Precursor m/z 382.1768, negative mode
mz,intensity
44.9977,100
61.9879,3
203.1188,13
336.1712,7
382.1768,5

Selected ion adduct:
[M+HCOO]-
Which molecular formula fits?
C20H23N3O2
Annotated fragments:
336.1712 C20H22N3O2-, 203.1188 C12H15N2O-
Structure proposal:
Cc1ccc(N2CC(CNC(=O)NCc3ccccc3)CC2=O)cc1
MS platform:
Orbitrap ID-X, MSn scans merged into one pseudo-MS2
Energy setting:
stepped or merged NCE 15/20/40/60
